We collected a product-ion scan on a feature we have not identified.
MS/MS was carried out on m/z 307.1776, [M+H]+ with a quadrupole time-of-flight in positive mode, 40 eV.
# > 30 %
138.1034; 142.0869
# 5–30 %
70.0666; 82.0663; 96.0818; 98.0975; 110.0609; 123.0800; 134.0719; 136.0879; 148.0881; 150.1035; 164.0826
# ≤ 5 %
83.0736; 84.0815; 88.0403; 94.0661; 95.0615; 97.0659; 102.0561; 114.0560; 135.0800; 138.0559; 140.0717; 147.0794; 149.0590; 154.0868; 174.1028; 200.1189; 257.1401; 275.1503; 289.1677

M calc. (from [M+H]+): 307.1776 - 1.0073 = 306.1703 Da
17 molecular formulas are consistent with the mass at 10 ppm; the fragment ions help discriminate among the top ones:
C12H23FN4O4 0.0 ppm, 95%
C13H27N2O4P -1.7 ppm, 96%
C15H22N4O3 +3.7 ppm, 99%
Record: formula C15H22N4O3; mass accuracy +3.7 ppm; RDBE 7; chosen by fragment support.
Diagnostic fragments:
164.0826 C8H10N3O+, loss of C7H13NO2
150.1035 C8H12N3+, loss of C7H11NO3
142.0869 C7H12NO2+, loss of C8H11N3O
138.1034 C7H12N3+, loss of C8H11NO3
98.0975 C6H12N+, loss of C9H11N3O3
Formula C15H22N4O3 - structure COC(=O)N1CCCC(C(=O)Nc2cccnc2N(C)C)C1.
Spatial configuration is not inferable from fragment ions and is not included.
